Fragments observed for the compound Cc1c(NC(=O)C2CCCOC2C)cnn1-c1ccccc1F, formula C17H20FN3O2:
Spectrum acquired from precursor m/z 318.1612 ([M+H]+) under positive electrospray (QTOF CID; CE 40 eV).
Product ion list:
{"peak_list": [[79.0541,5],[81.0446,9],[81.0698,13],[82.0523,5],[83.0492,3],[99.0808,49],[111.0481,3],[122.0399,5],[136.0560,58],[145.0768,3],[148.0560,17],[155.0607,3],[172.0871,12],[175.0672,100],[190.0779,51],[192.0933,44],[198.0677,5],[218.0726,53],[218.1101,4],[318.1619,21]]}
